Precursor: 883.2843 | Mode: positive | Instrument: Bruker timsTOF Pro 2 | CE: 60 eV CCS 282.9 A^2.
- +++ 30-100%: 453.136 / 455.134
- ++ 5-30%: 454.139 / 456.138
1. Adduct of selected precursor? [2M+Na]+
2. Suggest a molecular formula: C20H25ClF2N2O4
